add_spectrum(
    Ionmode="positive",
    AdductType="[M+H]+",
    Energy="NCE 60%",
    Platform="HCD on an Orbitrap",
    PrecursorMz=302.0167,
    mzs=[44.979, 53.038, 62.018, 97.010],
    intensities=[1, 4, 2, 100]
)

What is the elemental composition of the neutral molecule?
C13H13Cl2NOS
Structure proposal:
COc1c(Cl)cc(Cl)cc1CNCc1cccs1
